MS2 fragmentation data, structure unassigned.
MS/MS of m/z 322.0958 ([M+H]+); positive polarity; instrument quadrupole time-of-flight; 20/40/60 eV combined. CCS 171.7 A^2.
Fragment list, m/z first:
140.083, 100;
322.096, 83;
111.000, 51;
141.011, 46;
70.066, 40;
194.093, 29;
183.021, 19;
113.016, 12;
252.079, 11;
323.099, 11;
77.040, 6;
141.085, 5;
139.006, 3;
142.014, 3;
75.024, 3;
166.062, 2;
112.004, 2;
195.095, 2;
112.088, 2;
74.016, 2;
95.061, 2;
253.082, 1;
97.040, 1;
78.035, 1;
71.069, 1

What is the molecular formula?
C15H16ClN3O3
Which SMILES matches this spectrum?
O=C(CCOc1cccc(Cl)c1)N1CCCC1c1ncon1
